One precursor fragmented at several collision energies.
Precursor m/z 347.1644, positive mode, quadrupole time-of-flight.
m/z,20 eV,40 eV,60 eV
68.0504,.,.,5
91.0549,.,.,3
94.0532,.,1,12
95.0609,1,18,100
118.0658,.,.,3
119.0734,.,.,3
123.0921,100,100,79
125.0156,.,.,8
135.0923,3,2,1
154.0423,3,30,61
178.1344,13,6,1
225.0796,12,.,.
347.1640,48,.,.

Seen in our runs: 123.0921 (C7H11N2+) tops the low-energy scan, 95.0609 (C5H7N2+) tops the high-energy scan.
How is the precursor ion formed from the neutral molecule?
[M+H]+
Which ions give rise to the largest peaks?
225.0796 C11H14ClN2O+; 178.1344 C10H16N3+; 154.0423 C8H9ClN+; 123.0921 C7H11N2+; 95.0609 C5H7N2+; 94.0532 C5H6N2+
From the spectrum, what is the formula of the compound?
C18H23ClN4O
Predicted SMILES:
CCn1cnc2c1CCN(C(C)C(=O)Nc1cccc(Cl)c1C)C2
